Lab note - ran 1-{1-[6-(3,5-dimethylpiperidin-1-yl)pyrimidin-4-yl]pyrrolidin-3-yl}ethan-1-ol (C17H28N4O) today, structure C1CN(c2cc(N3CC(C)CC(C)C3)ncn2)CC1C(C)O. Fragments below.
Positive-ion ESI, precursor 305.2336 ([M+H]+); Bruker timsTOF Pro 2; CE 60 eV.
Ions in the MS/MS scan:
123.067:166 135.067:174 163.098:163 163.124:155 175.099:116 209.141:103 219.161:999 221.141:261 243.161:127 257.177:116 259.193:176 261.172:161
